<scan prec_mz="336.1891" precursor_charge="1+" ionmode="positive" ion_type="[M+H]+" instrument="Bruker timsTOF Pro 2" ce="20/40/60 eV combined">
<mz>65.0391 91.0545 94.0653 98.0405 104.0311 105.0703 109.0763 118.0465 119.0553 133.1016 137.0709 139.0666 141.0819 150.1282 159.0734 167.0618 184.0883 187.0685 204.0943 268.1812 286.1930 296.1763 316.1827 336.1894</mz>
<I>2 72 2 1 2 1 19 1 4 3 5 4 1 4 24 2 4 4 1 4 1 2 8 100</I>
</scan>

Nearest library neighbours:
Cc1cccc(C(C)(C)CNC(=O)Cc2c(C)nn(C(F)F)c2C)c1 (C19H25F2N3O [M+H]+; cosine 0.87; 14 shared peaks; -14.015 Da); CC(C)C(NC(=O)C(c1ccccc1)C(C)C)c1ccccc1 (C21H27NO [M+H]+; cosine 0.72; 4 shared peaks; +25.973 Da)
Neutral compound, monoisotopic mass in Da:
335.1809
Candidate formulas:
C16H28F2NO2P (-2.2 ppm), C18H23F2N3O (+2.7 ppm), C8H24F3N9S (-2.8 ppm), C14H30N3O2PS (+6.5 ppm); 25 CHNOPSFCl formulas within 10 ppm
Molecular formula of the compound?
C18H23F2N3O
Annotated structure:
CCC(CNC(=O)Cc1c(C)nn(C(F)F)c1C)c1ccccc1
